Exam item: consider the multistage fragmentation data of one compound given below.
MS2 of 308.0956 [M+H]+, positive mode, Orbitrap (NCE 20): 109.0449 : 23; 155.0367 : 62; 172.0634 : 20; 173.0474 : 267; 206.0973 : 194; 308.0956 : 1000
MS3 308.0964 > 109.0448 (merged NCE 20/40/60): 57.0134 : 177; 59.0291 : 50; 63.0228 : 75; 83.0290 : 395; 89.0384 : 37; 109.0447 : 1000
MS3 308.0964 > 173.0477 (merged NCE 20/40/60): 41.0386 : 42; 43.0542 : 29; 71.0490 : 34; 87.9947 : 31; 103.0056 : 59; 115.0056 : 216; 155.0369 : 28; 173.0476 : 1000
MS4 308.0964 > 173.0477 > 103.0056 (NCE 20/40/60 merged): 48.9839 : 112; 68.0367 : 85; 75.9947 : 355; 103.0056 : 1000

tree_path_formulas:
C15H16ClFN3O+ -(C8H10ClN3O)-> C7H6F+
Question: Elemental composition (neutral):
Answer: C15H15ClFN3O
Question: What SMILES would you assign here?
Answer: C1C(Cn2cc(Cl)cn2)CN1C(=O)Cc1ccc(F)cc1
Question: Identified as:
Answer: 1-{3-[(4-chloro-1H-pyrazol-1-yl)methyl]azetidin-1-yl}-2-(4-fluorophenyl)ethan-1-one
